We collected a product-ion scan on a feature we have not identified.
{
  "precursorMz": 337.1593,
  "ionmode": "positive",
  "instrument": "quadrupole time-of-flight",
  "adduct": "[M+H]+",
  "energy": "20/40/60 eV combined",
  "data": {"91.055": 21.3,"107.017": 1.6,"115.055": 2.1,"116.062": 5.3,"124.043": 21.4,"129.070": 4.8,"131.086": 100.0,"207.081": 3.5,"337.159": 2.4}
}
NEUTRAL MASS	336.1508
FRAGMENTS	131.086 C10H11+; 129.070 C10H9+; 124.043 C3H10NO2S+; 116.062 C9H8+; 91.055 C7H7+
FORMULA	C17H24N2O3S
SMILES	C1(N(C(=O)NCCS(C)(=O)=O)C2CC2)CCCc2ccccc21
NAME	1-cyclopropyl-3-(2-methanesulfonylethyl)-1-(1,2,3,4-tetrahydronaphthalen-1-yl)urea
